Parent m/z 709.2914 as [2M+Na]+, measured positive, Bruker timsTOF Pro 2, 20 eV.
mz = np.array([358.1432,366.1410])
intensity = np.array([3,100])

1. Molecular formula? C16H20F3N3O2
